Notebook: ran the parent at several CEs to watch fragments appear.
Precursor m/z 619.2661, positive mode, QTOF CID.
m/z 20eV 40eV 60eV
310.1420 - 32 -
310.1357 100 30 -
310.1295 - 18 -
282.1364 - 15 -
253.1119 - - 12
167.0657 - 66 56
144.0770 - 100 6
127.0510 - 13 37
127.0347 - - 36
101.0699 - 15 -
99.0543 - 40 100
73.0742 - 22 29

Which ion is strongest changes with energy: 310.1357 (C15H18F2N3O2+) at the low end, 99.0543 (C4H7N2O+) at the high end.
Question: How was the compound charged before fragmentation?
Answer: [2M+H]+
Question: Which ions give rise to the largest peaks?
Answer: 310.1357 C15H18F2N3O2+; 167.0657 C10H9F2+; 144.0770 C5H10N3O2+; 127.0347 C7H5F2+; 101.0699 C4H9N2O+; 99.0543 C4H7N2O+; 73.0742 C3H9N2+
Question: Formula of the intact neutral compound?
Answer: C15H17F2N3O2
Question: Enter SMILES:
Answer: O=C1CN(C(=O)NCC2(c3ccc(F)cc3F)CC2)CCN1
